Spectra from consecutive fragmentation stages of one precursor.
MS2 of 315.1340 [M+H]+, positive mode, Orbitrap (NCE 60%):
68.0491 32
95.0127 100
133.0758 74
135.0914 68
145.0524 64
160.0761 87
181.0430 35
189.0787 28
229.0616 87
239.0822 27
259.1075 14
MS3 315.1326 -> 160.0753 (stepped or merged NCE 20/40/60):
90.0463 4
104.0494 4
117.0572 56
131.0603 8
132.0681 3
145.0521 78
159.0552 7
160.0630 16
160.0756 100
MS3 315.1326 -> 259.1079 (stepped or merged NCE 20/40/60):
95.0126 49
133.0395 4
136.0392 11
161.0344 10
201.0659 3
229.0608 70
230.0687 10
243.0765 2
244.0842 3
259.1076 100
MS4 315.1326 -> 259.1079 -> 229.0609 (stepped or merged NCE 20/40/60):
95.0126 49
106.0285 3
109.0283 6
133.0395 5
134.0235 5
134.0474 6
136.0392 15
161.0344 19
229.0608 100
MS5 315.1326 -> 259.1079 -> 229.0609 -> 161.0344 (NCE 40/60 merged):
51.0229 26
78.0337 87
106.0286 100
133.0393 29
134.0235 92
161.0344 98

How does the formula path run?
C17H19N2O4+ -(C7H9NO3)-> C10H10NO+
C17H19N2O4+ -(C3H4O)-> C14H15N2O3+ -(C2H6)-> C12H9N2O3+ -(C4H4O)-> C8H5N2O2+
So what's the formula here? C17H18N2O4. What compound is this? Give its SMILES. COc1ccc(NC(=O)c2ccco2)cc1N1CCCCC1=O.
